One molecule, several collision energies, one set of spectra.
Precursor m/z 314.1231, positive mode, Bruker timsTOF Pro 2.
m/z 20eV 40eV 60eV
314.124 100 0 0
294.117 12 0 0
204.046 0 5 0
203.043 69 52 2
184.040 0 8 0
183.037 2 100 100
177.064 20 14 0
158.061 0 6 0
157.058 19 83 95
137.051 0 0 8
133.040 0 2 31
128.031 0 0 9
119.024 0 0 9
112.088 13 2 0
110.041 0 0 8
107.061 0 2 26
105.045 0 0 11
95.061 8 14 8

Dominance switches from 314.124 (C13H15F3N5O+) to 183.037 (C8H5F2N2O+) across the collision energy range.
- Which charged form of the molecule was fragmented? [M+H]+
- Which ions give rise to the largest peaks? 294.117 C13H14F2N5O+; 203.043 C8H6F3N2O+; 183.037 C8H5F2N2O+; 177.064 C7H8F3N2+; 133.040 C7H5N2O+; 112.088 C5H10N3+
- What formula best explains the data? C13H14F3N5O
- Give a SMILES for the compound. Cc1cc(NC(=O)NCCc2cn[nH]c2)cnc1C(F)(F)F
- Proposed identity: 1-[5-methyl-6-(trifluoromethyl)pyridin-3-yl]-3-[2-(1H-pyrazol-4-yl)ethyl]urea
